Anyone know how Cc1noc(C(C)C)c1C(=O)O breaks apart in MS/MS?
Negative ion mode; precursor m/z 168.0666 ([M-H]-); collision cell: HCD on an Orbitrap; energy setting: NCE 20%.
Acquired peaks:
mz_values <- c(41.003, 52.019, 54.034, 57.034, 65.998, 72.993, 73.029, 83.050, 96.081, 109.053, 124.076, 168.066)
intensity_values <- c(20, 4, 7, 11, 13, 6, 7, 100, 4, 23, 86, 26)
